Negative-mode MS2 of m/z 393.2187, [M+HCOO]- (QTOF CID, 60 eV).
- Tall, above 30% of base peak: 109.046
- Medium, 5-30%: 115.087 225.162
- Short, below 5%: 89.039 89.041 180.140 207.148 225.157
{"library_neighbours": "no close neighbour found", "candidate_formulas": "C20H29FN2O2 (-2.3 ppm), C22H33ClO (-4.3 ppm), C18H28F4N2 (+4.7 ppm), C18H34FO3P (-7.1 ppm), C15H29FN4O4 (+9.2 ppm); 20 CHNOPSFCl formulas within 10 ppm", "formula": "C20H29FN2O2", "fragments": "180.140 C11H18NO-; 115.087 C5H11N2O-; 109.046 C7H6F-", "smiles": "CC(C)C(NC(=O)C1CCCCC1)C(=O)NCCc1cccc(F)c1"}
